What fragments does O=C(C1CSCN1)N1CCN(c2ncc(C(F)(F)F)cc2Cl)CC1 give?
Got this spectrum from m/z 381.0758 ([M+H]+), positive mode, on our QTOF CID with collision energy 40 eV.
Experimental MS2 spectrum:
**strong (over 30%)** 88.0221 / 223.0247
**medium (5 to 30%)** 90.0377 / 249.0407 / 264.0514 / 266.0671 / 278.0671
**weak (up to 5%)** 341.0636
Ion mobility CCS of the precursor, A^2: 187.8
